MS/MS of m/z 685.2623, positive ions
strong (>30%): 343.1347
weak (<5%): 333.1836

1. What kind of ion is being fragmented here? [2M+H]+
2. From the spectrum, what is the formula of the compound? C16H18N6OS
3. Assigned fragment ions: 343.1347 C16H19N6OS+
4. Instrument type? Bruker timsTOF Pro 2
5. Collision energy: 20 eV
6. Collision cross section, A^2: 247.2
